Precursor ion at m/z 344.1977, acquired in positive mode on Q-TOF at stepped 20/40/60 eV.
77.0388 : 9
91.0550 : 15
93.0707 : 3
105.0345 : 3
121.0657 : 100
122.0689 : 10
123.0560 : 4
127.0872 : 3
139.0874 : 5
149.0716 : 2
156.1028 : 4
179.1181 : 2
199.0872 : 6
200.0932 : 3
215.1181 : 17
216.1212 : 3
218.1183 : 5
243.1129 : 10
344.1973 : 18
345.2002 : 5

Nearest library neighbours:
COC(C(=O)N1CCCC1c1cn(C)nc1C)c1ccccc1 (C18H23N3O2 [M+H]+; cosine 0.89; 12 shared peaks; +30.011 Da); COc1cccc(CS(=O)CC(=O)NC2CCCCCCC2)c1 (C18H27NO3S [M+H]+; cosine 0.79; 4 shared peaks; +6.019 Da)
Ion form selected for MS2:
[M+H]+
Neutral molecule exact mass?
343.1896
Formulas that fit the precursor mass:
C19H25N3O3 (+2.4 ppm), C9H26FN9O2S (-2.9 ppm), C16H29N3O3S (-7.4 ppm); 39 CHNOPSFCl formulas within 10 ppm
Which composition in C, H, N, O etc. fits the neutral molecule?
C19H25N3O3
Peak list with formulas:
121.0657 C8H9O+; 91.0550 C7H7+; 77.0388 C6H5+
SMILES:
COc1c(C2CCCN2C(=O)C(OC)c2ccccc2)c(C)nn1C
